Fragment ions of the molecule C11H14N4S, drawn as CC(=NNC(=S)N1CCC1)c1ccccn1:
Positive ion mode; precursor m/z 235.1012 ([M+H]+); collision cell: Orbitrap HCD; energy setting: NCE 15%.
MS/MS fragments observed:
[58.0651:18]; [79.0417:4]; [100.0215:6]
[120.0682:9]; [178.0433:100]; [190.0434:4]
[218.0748:12]; [235.1012:24]
